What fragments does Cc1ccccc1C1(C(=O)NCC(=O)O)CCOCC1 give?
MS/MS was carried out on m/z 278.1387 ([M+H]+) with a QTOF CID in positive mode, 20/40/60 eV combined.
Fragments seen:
LARGE [> 30 %]: m/z 175.1128 [C12H15O+] / 131.0865 [C10H11+] / 105.0707 [C8H9+]
MEDIUM [5–30 %]: m/z 157.1022 [C12H13+] / 145.1022 [C11H13+] / 142.0788 [C11H10+] / 141.0710 [C11H9+] / 130.0782 [C10H10+] / 129.0708 [C10H9+] / 119.0866 [C9H11+] / 117.0707 [C9H9+] / 115.0551 [C9H7+] / 91.0549 [C7H7+]
SMALL [≤ 5 %]: m/z 278.1388 [C15H20NO4+] / 147.0813 [C10H11O+] / 83.0500 [C5H7O+]
Ion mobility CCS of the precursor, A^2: 158.6
